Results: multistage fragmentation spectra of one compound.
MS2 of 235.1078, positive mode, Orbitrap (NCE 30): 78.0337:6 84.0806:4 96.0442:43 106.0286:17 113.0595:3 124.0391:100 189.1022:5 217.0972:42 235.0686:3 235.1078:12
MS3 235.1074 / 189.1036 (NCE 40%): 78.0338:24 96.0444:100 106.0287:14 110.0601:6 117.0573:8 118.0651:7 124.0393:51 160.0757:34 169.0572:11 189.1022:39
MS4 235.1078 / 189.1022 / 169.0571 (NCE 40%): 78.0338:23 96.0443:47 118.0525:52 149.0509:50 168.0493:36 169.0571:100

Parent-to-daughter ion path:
C12H15N2O3+, minus CH2O2 gives C11H13N2O+
1. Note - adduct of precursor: [M+H]+
2. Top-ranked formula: C12H14N2O3
3. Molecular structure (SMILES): O=C(O)C1CCCN(C(=O)c2ccccn2)C1
